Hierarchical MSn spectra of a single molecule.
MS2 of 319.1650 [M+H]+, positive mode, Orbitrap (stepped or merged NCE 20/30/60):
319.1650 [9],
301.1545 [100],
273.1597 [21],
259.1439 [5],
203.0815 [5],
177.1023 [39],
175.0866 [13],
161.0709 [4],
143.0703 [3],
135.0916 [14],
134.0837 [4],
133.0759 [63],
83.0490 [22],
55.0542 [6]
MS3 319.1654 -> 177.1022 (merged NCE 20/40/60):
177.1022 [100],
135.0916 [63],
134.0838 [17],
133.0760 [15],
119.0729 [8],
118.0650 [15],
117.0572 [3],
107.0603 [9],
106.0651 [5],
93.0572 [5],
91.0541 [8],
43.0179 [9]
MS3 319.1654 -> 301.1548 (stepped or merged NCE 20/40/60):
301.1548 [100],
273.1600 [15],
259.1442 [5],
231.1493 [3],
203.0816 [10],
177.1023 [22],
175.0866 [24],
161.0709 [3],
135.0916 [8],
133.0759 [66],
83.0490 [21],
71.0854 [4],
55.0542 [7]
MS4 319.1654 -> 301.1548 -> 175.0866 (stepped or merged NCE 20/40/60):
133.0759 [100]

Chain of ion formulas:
C17H23N2O4+ -(C7H10O3)-> C10H13N2O+
C17H23N2O4+ -(H2O)-> C17H21N2O3+ -(C7H10O2)-> C10H11N2O+
Which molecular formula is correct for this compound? C17H22N2O4. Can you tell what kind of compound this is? Organoheterocyclic compounds / Indoles and derivatives. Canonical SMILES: CC(=O)N1CCc2cc(NC(=O)CC(C)(C)CC(=O)O)ccc21.
